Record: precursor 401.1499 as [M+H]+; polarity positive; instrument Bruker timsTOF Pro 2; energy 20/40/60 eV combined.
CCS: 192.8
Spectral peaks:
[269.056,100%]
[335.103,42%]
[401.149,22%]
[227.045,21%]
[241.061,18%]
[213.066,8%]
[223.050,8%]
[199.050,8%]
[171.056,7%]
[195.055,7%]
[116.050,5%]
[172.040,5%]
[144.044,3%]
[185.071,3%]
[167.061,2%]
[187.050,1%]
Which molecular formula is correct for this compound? C24H20N2O4. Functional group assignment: imide; benzene ring. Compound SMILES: C1(=O)C2C3C=CC(C3)C2C(=O)N1c1cccc(N2C(=O)C3C4C=CC(C4)C3C2=O)c1.
